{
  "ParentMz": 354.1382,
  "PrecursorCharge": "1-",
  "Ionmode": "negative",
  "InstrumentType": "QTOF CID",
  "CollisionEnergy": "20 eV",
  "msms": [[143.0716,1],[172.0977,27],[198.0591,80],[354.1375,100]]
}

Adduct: [M-H]-
Candidate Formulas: C17H25NO5S (+0.4 ppm), C15H27F2NO2S2 (+1.0 ppm), C11H23FN5O5P (+9.6 ppm); 57 CHNOPSFCl formulas within 10 ppm
Formula: C17H25NO5S
Fragments: 198.0591 C9H12NO2S-; 172.0977 C8H14NO3-
Rdbe: 6
Groups: carboxylic acid; sulfonamide; benzene ring
Smiles: Cc1ccc(CS(=O)(=O)NCC(C(=O)O)C2CCOCC2)cc1C
